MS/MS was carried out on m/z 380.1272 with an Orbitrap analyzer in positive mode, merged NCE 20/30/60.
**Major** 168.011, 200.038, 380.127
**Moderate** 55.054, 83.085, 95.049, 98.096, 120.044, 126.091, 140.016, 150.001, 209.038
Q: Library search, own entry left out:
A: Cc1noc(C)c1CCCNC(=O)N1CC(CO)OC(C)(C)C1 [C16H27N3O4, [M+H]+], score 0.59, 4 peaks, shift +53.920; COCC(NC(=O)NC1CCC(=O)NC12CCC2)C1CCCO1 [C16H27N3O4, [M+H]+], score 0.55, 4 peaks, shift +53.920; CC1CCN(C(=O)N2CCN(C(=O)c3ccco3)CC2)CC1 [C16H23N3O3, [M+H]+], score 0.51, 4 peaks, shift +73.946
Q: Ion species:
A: [M+H]+
Q: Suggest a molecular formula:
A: C17H21N3O5S
Q: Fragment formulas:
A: 200.038 C8H10NO3S+; 168.011 C7H6NO2S+; 55.054 C4H7+
Q: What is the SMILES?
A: COC(=O)CN1N=C(C(=O)N2CCCCCC2)S(=O)(=O)c2ccccc21
Q: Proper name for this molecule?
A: METHYL [3-(1-AZEPANYLCARBONYL)-4,4-DIOXIDO-1H-4,1,2-BENZOTHIADIAZIN-1-YL]ACETATE
